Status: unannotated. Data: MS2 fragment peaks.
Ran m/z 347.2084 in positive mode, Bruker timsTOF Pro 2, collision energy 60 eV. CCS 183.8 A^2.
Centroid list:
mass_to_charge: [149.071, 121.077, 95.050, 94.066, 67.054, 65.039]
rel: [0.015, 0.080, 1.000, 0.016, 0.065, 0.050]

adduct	[M+H]+
neutral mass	346.2005
precursor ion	C18H27N4O3+
fragments	121.077 C7H9N2+; 95.050 C6H7O+; 67.054 C5H7+; 65.039 C5H5+
formula	C18H26N4O3
rdbe	8
smiles	C(COC)N1C(=O)CC(CNCc2occc2C)C1c1cnn(C)c1
